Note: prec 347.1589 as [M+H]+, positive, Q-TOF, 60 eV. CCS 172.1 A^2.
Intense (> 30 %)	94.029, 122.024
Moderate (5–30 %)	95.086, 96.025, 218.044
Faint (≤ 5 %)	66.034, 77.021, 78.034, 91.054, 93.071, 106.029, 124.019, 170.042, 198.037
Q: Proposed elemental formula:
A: C16H21F3N2O3
Q: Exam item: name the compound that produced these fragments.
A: N-{[1-(hydroxymethyl)cyclopentyl]methyl}-2-[(1,1,1-trifluoropropan-2-yl)oxy]pyridine-3-carboxamide
Q: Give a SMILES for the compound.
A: CC(Oc1ncccc1C(=O)NCC1(CO)CCCC1)C(F)(F)F
